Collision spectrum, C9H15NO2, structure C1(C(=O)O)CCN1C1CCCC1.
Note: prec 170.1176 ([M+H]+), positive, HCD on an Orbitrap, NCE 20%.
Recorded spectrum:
abundant at m/z 170.1176.
less abundant at m/z 56.0492 69.0696 102.0547 124.1119.
low abundance at m/z 98.0962.
